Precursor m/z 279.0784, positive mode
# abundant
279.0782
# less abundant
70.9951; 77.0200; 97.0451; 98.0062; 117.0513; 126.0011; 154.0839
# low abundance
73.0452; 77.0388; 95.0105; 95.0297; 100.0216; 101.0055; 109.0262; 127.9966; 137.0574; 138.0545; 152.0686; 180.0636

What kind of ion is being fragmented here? [M+H]+
Proposed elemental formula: C11H13F3N2OS
Molecular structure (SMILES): s1cnc(C)c1C(=O)N1CCCC(C(F)(F)F)C1
Give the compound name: 1-(4-methyl-1,3-thiazole-5-carbonyl)-3-(trifluoromethyl)piperidine
Instrument: Bruker timsTOF Pro 2
Energy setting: 20/40/60 eV combined
Collision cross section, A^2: 156.7
